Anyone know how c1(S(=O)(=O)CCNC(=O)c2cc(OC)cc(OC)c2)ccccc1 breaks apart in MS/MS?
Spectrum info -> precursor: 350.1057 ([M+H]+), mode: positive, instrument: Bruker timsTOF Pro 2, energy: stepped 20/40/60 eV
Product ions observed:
INTENSE, above 30% of base peak at m/z 165.056.
MODERATE, 5-30% at m/z 122.037 137.060 77.039 107.050 107.013.
FAINT, below 5% at m/z 350.107 92.026 109.065.
Collision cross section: 183.3
